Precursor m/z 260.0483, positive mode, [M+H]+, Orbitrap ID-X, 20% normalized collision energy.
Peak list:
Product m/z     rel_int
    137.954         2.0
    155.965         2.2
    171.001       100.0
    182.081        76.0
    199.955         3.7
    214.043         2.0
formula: C11H11ClFNO3
groups: carboxylic acid; amide; benzene ring; aryl fluoride; aryl chloride
smiles: Cc1cc(C(=O)NC(C)C(=O)O)c(Cl)cc1F
